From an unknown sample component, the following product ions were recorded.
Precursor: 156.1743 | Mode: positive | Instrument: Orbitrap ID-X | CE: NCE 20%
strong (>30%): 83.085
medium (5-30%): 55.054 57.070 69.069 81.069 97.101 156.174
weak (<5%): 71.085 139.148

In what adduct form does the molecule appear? [M+H]+. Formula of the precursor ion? C10H22N+. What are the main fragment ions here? 139.148 C10H19+; 97.101 C7H13+; 83.085 C6H11+; 81.069 C6H9+; 69.069 C5H9+; 57.070 C4H9+; 55.054 C4H7+. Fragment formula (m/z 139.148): C10H19+. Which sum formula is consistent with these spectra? C10H21N. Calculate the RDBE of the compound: 1. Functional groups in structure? primary amine. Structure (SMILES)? CC1CCC(C(C)C)C(N)C1.
